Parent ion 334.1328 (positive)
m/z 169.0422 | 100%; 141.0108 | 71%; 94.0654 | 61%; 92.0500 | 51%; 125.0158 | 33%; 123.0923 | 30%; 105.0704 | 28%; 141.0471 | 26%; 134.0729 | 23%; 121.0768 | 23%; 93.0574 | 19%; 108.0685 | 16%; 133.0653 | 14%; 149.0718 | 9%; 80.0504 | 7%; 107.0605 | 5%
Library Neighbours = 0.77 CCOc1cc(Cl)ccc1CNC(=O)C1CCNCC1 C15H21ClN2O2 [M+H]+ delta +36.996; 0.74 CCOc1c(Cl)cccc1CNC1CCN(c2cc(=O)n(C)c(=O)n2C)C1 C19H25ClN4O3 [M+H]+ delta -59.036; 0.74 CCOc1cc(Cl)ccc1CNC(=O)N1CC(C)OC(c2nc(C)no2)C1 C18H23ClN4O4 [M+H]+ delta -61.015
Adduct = [M+H]+
Neutral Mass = 333.1244
Formula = C17H20ClN3O2
Diagnostic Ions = 125.0158 = chlorobenzyl
Groups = urea; benzene ring; pyridine; aryl chloride
Smiles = c1cc(Cl)cc(OCC)c1CNC(=O)N(C)Cc1cccnc1
Instrument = Bruker timsTOF Pro 2
Collision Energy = 40 eV
